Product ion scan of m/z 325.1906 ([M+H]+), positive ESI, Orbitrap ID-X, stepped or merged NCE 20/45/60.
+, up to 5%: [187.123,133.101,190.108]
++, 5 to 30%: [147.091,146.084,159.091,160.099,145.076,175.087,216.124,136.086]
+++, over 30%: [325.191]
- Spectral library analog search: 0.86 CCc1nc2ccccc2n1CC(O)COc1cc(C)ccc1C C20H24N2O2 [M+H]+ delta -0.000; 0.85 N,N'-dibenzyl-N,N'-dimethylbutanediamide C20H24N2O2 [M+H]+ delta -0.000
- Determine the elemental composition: C20H24N2O2
- Number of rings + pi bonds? 10
- Can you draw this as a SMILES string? CCc1nc2ccccc2n1CC(O)COc1ccc(C)c(C)c1
